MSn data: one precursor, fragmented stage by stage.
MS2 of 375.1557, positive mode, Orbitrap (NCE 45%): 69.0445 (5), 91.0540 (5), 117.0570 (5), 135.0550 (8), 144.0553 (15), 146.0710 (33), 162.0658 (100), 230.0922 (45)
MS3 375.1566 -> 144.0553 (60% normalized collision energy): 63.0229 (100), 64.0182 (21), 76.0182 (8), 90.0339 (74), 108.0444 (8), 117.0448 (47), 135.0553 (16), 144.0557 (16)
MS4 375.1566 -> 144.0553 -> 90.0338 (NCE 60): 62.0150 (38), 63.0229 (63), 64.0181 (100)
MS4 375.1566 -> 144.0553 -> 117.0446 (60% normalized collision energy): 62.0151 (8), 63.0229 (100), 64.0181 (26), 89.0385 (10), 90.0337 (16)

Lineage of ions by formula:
C20H19N6O2+ -(C12H13N3O2)-> C8H6N3+ -(C2H2N2)-> C6H4N+
C20H19N6O2+ -(C12H13N3O2)-> C8H6N3+ -(CHN)-> C7H5N2+
Q: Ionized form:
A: [M+H]+
Q: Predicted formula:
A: C20H18N6O2
Q: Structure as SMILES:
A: COc1cccc(-c2cc(NC(=O)c3cccc(-n4cccn4)n3)n(C)n2)c1
